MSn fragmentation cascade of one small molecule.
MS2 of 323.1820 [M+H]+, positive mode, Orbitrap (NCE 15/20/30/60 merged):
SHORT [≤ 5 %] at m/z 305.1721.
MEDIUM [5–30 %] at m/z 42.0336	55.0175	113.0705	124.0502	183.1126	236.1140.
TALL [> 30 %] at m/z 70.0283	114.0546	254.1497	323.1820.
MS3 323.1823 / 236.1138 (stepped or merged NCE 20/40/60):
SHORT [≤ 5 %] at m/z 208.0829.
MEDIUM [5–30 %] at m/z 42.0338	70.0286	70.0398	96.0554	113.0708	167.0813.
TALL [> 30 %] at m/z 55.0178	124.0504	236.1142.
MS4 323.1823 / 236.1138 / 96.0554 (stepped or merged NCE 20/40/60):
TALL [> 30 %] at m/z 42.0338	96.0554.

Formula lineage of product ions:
C14H23N6O3+, minus C4H9NO gives C10H14N5O2+, minus C6H8N2O2 gives C4H6N3+
1. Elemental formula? C14H22N6O3
2. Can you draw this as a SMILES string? O=C(CCn1cncn1)N1CCN(C(=O)N2CCOCC2)CC1
